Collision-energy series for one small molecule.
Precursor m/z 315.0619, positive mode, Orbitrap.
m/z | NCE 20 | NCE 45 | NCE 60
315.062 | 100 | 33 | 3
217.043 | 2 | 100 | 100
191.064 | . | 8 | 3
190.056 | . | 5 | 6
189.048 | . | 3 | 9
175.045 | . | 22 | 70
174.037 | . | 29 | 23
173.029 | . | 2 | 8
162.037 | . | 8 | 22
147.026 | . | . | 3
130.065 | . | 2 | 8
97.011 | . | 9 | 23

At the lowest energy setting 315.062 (C16H15N2OS2+) is the base peak; at the highest, 217.043 (C11H9N2OS+) is.
Name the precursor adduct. [M+H]+. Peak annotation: 217.043 C11H9N2OS+, 175.045 C10H9NS+, 174.037 C10H8NS+, 162.037 C9H8NS+, 97.011 C5H5S+. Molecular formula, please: C16H14N2OS2. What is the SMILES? O=C(Cc1ccsc1)NCc1ccnc(-c2cccs2)c1.
